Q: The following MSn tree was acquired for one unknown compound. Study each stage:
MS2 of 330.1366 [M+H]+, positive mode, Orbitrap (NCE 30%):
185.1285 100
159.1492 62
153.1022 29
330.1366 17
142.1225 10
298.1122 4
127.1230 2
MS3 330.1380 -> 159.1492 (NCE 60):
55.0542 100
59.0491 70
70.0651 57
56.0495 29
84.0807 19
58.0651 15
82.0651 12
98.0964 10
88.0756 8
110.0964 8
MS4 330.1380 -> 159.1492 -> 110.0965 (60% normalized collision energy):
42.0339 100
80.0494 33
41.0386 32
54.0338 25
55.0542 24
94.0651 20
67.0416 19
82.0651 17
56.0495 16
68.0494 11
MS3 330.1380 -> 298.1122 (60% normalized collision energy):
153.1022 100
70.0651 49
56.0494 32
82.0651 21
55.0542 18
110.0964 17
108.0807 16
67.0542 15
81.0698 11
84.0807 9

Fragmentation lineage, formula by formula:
C15H22ClFN3O2+ -(C7H3ClFNO)-> C8H19N2O+ -(CH7NO)-> C7H12N+
C15H22ClFN3O2+ -(CH4O)-> C14H18ClFN3O+
1. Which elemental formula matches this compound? C15H21ClFN3O2
2. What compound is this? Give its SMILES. Fc1ccc(NC(=O)NCC2CCN(CCOC)C2)cc1Cl
